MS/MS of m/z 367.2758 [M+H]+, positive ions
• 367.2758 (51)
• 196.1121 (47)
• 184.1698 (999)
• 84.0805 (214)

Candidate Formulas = C16H36ClFN6 (+3.1 ppm), C19H40FO3P (-3.8 ppm), C24H34N2O (+3.8 ppm), C20H40ClFO2 (-4.3 ppm); 11 CHNOPSFCl formulas within 5 ppm
Formula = C24H34N2O
Fragments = 196.1121 C14H14N+, 184.1698 C11H22NO+, 84.0805 C5H10N+
Smiles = CC(C)COCC(CN(Cc1ccccc1)c1ccccc1)N1CCCC1
Name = bepridil
Instrument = Orbitrap ID-X
Collision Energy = 20% (normalized)
